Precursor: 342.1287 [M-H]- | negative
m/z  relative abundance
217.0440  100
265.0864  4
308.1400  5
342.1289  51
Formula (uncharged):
C18H21N3O2S
Which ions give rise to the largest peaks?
217.0440 C11H9N2OS-
Translate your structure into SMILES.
C1(Sc2nc(=O)c(C)c(-c3ccccc3)[nH]2)CCN(C(C)C)C1=O
Instrument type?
Bruker timsTOF Pro 2
CE:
20/40/60 eV combined
CCS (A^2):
186.9
